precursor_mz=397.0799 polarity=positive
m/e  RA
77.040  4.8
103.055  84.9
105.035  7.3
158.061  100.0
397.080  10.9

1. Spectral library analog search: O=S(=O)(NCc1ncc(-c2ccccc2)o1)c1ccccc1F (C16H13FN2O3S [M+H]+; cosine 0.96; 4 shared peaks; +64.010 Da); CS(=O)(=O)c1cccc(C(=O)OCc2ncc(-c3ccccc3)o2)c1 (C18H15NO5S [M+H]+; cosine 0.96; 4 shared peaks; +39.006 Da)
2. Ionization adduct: [M+H]+
3. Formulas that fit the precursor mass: C14H19F2N2O5PS (+1.5 ppm), C19H16N4O2S2 (+2.9 ppm), C23H12N2O5 (-5.0 ppm), C12H21Cl2F3N4OS (-9.8 ppm); 224 CHNOPSFCl formulas within 10 ppm
4. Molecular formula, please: C19H16N4O2S2
5. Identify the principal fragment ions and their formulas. 158.061 C10H8NO+; 105.035 C7H5O+; 77.040 C6H5+
6. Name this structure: N-(3-methoxyphenyl)-5-{[(5-phenyl-1,3-oxazol-2-yl)methyl]sulfanyl}-1,3,4-thiadiazol-2-amine
7. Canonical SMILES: COc1cccc(Nc2nnc(SCc3ncc(-c4ccccc4)o3)s2)c1
8. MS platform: Bruker timsTOF Pro 2
9. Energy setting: stepped 20/40/60 eV
10. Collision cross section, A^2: 201.0
